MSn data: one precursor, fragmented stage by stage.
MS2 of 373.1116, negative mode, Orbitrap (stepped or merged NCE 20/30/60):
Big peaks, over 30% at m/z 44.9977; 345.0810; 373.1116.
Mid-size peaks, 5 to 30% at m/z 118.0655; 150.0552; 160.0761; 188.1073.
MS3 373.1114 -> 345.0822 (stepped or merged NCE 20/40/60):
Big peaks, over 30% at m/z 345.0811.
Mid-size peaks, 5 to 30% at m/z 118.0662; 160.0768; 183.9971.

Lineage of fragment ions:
C20H19ClFN2O2- -(C2H4)-> C18H15ClFN2O2-
{"adduct": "[M-H]-", "formula": "C20H20ClFN2O2", "name": "N-[(3-CHLORO-4-FLUOROPHENYL)METHYL]-1-(4-ACETAMIDOPHENYL)CYCLOBUTANE-1-CARBOXAMIDE", "smiles": "CC(=O)Nc1ccc(C2(C(=O)NCc3ccc(F)c(Cl)c3)CCC2)cc1"}
